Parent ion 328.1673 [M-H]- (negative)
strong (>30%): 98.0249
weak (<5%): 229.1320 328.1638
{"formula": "C18H23N3O3", "fragments": "98.0249 C4H4NO2-", "name": "N-methyl-3-oxo-3-{3-[2-(2-oxopyrrolidin-1-yl)ethyl]-2,3-dihydro-1H-indol-1-yl}propanamide", "smiles": "CNC(=O)CC(=O)N1CC(CCN2CCCC2=O)c2ccccc21", "instrument": "Bruker timsTOF Pro 2", "collision_energy": "20 eV", "ccs": "179.9"}
